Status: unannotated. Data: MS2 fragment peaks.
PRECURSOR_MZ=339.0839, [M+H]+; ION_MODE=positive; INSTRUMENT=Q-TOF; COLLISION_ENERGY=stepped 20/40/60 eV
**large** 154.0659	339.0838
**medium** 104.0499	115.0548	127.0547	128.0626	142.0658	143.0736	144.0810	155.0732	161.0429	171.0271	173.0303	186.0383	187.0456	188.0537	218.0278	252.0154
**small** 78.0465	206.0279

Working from [M+H]+: M = 339.0839 - 1.0073 = 338.0766 Da.
The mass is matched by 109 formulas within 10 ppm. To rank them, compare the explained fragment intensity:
C13H12F2N6OS +1.4 ppm, 100%
C15H18N2O3S2 +2.2 ppm, 100%
C12H14ClF3N4O2 +2.6 ppm, 98%
Equal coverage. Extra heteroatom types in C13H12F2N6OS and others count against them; C15H18N2O3S2 stands (+2.2 ppm, RDBE 8).
Proposed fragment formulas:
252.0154 C11H10NO2S2+, loss of morpholine (C4H9NO)
144.0810 C10H10N+, loss of C5H9NO3S2
143.0736 C10H9N+, loss of C5H10NO3S2
142.0658 C10H8N+, loss of C5H11NO3S2
128.0626 C10H8+, loss of C5H11N2O3S2
Assign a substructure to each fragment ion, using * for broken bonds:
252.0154 *Cc1cccc(NS(=O)(=O)c2cccs2)c1
The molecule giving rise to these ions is O=S(=O)(Nc1cccc(CN2CCOCC2)c1)c1cccs1 (C15H18N2O3S2).
